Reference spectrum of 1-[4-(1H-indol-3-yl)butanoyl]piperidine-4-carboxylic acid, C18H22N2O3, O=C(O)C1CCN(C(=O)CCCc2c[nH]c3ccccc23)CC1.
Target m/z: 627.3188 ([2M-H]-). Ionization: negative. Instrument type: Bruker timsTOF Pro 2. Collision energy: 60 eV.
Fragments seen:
[128.0720,0.44]
[184.0761,0.07]
[269.1656,0.23]
[313.1552,1.00]
CCS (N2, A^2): 250.9
